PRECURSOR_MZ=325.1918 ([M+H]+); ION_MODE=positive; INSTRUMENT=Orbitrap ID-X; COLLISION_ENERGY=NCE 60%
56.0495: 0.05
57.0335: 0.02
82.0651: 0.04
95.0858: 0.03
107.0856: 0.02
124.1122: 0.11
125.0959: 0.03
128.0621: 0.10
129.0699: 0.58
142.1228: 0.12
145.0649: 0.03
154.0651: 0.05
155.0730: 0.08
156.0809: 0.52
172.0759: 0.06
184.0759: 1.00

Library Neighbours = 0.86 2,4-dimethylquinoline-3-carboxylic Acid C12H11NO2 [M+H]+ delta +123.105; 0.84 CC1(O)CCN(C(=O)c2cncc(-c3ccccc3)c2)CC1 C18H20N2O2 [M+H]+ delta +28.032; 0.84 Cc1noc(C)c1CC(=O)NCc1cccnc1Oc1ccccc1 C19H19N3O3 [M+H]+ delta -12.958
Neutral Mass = 324.1838
Formula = C20H24N2O2
Precursor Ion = C20H25N2O2+
Fragments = 184.0759 C12H10NO+, 156.0809 C11H10N+, 142.1228 C8H16NO+
Smiles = c1c(C(=O)N2CCC(CC)(CO)CC2)cncc1-c1ccccc1
